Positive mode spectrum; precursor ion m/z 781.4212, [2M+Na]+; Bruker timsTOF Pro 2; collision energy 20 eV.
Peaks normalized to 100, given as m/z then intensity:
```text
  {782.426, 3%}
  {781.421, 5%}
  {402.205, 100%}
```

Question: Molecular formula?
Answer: C24H29NO3
